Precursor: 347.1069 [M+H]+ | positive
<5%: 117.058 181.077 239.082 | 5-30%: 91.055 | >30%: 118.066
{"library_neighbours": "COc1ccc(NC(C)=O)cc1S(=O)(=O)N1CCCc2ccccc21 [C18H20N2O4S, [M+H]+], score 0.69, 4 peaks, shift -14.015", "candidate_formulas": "C11H24Cl2N4O2S (-0.2 ppm), C17H18N2O4S (+2.6 ppm), C9H16F6N2O5 (+9.5 ppm); 95 CHNOPSFCl formulas within 10 ppm", "formula": "C17H18N2O4S", "precursor_ion": "C17H19N2O4S+", "fragments": "118.066 C8H8N+, 117.058 C8H7N+, 91.055 C7H7+", "groups": "carboxylic acid, aniline nitrogen, sulfonamide, benzene ring, pyridine", "smiles": "CC(C)C1CN(S(=O)(=O)c2cc(C(=O)O)ccn2)c2ccccc21", "instrument": "Bruker timsTOF Pro 2", "collision_energy": "60 eV", "ccs": "176.8"}
